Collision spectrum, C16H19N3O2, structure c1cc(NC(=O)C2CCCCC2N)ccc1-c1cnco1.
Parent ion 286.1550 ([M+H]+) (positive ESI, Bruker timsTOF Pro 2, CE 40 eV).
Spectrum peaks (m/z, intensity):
[79.0547 = 5 | 81.0703 = 28 | 82.0662 = 28 | 83.0862 = 12 | 94.0653 = 5 | 98.0969 = 29 | 106.0656 = 16 | 108.0812 = 5 | 116.0501 = 6 | 118.0656 = 5 | 126.0924 = 13 | 132.0693 = 8 | 133.0769 = 44 | 159.0563 = 16 | 161.0718 = 100 | 241.1340 = 4]
CCS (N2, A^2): 176.4
